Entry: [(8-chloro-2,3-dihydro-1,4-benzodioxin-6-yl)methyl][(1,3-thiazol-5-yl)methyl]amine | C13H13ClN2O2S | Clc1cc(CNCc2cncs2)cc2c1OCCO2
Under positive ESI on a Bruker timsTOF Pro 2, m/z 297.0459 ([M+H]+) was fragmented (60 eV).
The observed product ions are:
74.016:16[C6H2+] 75.024:46[C6H3+] 91.055:32[C7H7+] 101.039:8[C8H5+] 102.047:11[C8H6+] 111.000:39[C6H4Cl+] 121.029:9[C7H5O2+] 138.995:15 155.026:11[C8H8ClO+] 157.006:100[C7H6ClO2+] 165.011:19[C9H6ClO+] 183.021:14[C9H8ClO2+]
CCS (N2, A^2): 168.4
